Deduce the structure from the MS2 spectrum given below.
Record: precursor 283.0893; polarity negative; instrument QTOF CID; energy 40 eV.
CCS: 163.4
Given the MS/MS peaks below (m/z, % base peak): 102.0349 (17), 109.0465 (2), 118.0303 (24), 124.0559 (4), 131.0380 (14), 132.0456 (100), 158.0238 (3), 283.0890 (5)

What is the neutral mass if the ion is [M-H]-? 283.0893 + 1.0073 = 284.0966 Da.
Mass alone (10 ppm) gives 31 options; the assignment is C16H13FN2O2, error +1.7 ppm, RDBE 11.
Top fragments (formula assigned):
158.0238 C9H4NO2-, loss of C7H8FN
132.0456 C8H6NO-, loss of C8H6FNO
131.0380 C8H5NO-, loss of C8H7FNO
124.0559 C7H7FN-, loss of C9H5NO2
118.0303 C7H4NO-, loss of C9H8FNO
102.0349 C7H4N-, loss of C9H8FNO2
Fragment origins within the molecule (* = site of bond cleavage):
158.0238 *C(=O)Cc1noc2ccccc12
132.0456 *Cc1noc2ccccc12
131.0380 *Cc1noc2ccccc12
124.0559 *Nc1ccc(C)c(F)c1
What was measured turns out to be Cc1ccc(NC(=O)Cc2noc3ccccc23)cc1F, i.e. C16H13FN2O2.
